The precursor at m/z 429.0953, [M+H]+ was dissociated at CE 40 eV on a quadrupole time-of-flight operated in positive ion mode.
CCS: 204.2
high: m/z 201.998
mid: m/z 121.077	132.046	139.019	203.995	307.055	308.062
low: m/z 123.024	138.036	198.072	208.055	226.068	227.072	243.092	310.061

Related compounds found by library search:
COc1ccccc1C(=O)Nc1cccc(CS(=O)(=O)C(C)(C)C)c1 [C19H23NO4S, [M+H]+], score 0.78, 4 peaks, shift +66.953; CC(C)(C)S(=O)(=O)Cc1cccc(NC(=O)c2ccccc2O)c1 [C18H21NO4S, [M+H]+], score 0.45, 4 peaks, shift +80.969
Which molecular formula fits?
C18H21FN2O5S2
Identify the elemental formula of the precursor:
C18H22FN2O5S2+
Double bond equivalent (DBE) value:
9
Elucidated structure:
CC(C)(C)S(=O)(=O)Cc1cccc(NC(=O)c2ccc(S(N)(=O)=O)c(F)c2)c1
